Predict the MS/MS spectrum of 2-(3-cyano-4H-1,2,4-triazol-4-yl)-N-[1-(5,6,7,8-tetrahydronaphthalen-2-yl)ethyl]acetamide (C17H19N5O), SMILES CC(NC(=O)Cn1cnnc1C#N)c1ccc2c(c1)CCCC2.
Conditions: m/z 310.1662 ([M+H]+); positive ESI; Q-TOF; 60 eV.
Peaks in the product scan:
91.055 27
115.055 29
117.070 100
128.062 2
129.070 10
130.078 8
131.086 22
159.117 14
CCS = 189.2
